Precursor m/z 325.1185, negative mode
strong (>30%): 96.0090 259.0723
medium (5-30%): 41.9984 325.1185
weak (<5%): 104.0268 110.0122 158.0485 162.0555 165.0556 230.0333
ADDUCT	[M-H]-
NEUTRAL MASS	326.1267
CANDIDATE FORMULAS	C13H19ClN6O2 (-0.1 ppm), C12H27N2O2PS2 (+1.9 ppm), C16H20F2N2OS (-2.0 ppm), C18H18N2O4 (-2.7 ppm), C17H21F2O2P (+3.2 ppm); 28 CHNOPSFCl formulas within 5 ppm
FORMULA	C18H18N2O4
FRAGMENTS	259.0723 C13H11N2O4-, 96.0090 C4H2NO2-, 41.9984 CNO-
SMILES	CCOc1ccc(C(=O)NN2C(=O)C3C4C=CC(C4)C3C2=O)cc1
INSTRUMENT	Orbitrap ID-X, MSn scans merged into one pseudo-MS2
COLLISION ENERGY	NCE 20/30/40/60 merged
